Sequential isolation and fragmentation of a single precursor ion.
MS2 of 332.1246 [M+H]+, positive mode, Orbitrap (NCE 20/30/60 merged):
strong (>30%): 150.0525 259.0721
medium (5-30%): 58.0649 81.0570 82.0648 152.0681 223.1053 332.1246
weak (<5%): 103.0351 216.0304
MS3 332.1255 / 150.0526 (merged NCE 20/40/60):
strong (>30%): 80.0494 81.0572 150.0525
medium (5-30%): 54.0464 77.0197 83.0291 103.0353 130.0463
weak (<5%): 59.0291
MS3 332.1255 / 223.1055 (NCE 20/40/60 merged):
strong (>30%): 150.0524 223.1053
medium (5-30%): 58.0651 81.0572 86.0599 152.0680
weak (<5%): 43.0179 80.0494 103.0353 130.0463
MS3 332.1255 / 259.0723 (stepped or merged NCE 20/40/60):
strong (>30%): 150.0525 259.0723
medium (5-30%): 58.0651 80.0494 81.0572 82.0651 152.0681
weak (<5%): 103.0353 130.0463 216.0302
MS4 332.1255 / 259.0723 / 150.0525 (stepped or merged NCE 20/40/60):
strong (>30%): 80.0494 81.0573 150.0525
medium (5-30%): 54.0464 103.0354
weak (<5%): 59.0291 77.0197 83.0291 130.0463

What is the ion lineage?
C11H21F3N3O3S+, minus C5H14N2O3S gives C6H7F3N+
C11H21F3N3O3S+, minus C2H7NO2S gives C9H14F3N2O+
C11H21F3N3O3S+, minus C3H7NO gives C8H14F3N2O2S+, minus C2H7NO2S gives C6H7F3N+
Formula: C11H20F3N3O3S
Smiles: CCNC(=O)CN1CC(C(F)(F)F)C(S(=O)(=O)N(C)C)C1
